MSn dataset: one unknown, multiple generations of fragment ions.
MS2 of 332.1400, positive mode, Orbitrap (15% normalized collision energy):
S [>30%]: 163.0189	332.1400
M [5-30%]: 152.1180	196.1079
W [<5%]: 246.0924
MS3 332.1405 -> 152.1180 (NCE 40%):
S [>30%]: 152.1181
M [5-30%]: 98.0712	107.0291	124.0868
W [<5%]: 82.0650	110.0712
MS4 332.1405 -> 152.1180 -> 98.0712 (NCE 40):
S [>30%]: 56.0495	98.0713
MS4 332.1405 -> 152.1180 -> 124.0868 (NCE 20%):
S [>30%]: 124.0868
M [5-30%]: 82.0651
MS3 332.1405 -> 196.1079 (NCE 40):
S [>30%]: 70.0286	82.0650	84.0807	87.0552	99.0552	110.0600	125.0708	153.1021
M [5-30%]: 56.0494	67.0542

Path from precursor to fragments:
C17H19FN3O3+ -(C9H5FO3)-> C8H14N3+ -(C4H6)-> C4H8N3+
C17H19FN3O3+ -(C9H5FO3)-> C8H14N3+ -(C2H4)-> C6H10N3+
C17H19FN3O3+ -(C8H5FO)-> C9H14N3O2+
Question: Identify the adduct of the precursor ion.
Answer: [M+H]+
Question: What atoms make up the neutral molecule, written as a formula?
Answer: C17H18FN3O3
Question: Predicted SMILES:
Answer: c1cc2c(C(=O)N3CCCC(N4CCNC4=O)C3)ccc(F)c2o1
